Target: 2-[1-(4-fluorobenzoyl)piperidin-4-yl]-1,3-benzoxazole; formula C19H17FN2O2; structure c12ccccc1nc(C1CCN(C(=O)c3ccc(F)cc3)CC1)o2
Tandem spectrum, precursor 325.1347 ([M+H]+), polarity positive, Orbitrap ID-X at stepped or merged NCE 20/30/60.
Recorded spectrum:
[123.0236 / 100 (C7H4FO+) | 325.1346 / 50 (C19H18FN2O2+) | 123.0342 / 17 | 113.0393 / 7]
